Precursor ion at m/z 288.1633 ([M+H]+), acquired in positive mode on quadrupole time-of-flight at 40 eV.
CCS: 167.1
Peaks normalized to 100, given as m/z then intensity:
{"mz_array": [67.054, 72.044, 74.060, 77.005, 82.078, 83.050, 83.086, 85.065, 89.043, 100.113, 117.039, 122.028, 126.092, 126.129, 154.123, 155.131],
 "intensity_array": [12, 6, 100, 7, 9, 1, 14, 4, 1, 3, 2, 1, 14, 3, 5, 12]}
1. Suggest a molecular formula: C14H25NO3S
2. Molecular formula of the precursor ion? C14H26NO3S+
3. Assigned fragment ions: 126.092 C7H12NO+; 83.086 C6H11+; 74.060 C3H8NO+
4. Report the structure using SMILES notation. CC1OCCC1S(=O)C(C)C(=O)NC1CCCCC1
5. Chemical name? N-cyclohexyl-2-[(2-methyloxolan-3-yl)sulfinyl]propanamide
